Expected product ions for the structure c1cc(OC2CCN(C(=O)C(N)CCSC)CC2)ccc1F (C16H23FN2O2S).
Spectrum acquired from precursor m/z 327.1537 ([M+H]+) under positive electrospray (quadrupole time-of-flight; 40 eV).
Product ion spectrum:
LARGE, above 30% of base peak: 84.081 104.053 196.114
MEDIUM, 5-30%: 82.065 111.092 139.087 194.098 251.119 279.150
SMALL, below 5%: 61.011 85.040 223.125
CCS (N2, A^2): 184.7
